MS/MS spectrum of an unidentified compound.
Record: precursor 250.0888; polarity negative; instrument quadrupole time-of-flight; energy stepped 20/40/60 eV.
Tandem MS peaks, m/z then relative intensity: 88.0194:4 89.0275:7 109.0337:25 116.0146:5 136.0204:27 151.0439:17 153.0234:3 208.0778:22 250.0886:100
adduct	[M-H]-
formula	C13H14FNO3
smiles	CC(=O)Nc1ccc(F)c(C(=O)OCC2CC2)c1
name	cyclopropylmethyl 5-acetamido-2-fluorobenzoate
